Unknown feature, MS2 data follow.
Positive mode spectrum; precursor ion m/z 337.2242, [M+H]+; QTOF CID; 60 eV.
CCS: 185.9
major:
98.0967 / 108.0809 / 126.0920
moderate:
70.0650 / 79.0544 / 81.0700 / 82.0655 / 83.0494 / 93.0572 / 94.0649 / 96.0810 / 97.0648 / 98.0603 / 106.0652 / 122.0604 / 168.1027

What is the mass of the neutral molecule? 336.2161. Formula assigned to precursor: C17H29N4O3+. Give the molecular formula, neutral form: C17H28N4O3. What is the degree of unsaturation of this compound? 6. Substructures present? amide, alcohol, tertiary amine, piperidine. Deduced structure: CCCCc1nc(CN2CCC(C(O)C(=O)NC3CC3)CC2)no1.
